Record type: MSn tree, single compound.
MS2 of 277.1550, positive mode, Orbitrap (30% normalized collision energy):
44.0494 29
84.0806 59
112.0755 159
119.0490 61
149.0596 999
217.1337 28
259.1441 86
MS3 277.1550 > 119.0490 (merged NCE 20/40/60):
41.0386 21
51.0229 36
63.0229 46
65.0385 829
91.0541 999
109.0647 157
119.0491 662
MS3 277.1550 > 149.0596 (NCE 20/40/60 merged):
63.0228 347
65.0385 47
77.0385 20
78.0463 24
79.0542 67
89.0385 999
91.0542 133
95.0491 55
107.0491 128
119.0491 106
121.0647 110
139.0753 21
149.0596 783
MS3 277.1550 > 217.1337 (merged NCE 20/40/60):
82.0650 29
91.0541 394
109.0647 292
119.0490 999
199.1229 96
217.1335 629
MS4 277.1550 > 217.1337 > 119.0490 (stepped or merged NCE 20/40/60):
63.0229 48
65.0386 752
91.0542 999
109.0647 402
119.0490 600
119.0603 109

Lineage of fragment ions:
C15H21N2O3+ -(C7H14N2O2)-> C8H7O+
C15H21N2O3+ -(C6H12N2O)-> C9H9O2+
C15H21N2O3+ -(C2H4O2)-> C13H17N2O+ -(C5H10N2)-> C8H7O+
ADDUCT: [M+H]+
FORMULA: C15H20N2O3
SMILES: O(C)Cc1cccc(C(=O)NC2CCCN(C)C2=O)c1
